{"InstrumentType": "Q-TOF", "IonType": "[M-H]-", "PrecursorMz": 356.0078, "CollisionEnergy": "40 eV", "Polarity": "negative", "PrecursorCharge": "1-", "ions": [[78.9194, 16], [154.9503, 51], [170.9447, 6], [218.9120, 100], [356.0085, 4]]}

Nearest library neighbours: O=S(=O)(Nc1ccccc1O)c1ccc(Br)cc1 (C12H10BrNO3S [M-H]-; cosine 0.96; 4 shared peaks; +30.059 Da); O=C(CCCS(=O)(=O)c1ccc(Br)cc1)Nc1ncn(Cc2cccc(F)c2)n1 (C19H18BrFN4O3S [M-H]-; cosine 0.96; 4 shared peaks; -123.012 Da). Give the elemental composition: C13H16BrN3O2S. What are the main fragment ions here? 218.9120 C6H4BrO2S-; 154.9503 C6H4Br-; 78.9194 Br-. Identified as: 4-bromo-N-(3-tert-butyl-1H-pyrazol-5-yl)benzene-1-sulfonamide. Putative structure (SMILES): CC(C)(C)c1cc(NS(=O)(=O)c2ccc(Br)cc2)[nH]n1.
